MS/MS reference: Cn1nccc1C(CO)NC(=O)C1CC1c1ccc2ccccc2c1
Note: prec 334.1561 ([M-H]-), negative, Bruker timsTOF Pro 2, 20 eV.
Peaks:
mz,intensity
304.1450,100
240.0973,9
223.1532,9
